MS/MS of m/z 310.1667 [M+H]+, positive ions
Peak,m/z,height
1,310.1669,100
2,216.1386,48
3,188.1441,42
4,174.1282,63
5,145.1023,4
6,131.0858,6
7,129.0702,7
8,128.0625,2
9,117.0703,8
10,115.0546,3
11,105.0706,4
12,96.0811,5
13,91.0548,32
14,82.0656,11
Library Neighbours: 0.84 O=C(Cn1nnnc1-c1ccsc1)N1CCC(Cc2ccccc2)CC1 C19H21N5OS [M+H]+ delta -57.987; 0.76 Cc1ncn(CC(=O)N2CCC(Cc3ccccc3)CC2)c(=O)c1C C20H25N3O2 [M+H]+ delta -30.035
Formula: C17H19N5O
Precursor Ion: C17H20N5O+
Fragments: 216.1386 C14H18NO+; 188.1441 C13H18N+; 174.1282 C12H16N+; 131.0858 C10H11+; 129.0702 C10H9+; 117.0703 C9H9+; 91.0548 C7H7+; 82.0656 C5H8N+
Smiles: N#Cc1ncn(CC(=O)N2CCC(Cc3ccccc3)CC2)n1
Instrument: Bruker timsTOF Pro 2
Collision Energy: 20/40/60 eV combined
Ccs: 184.5
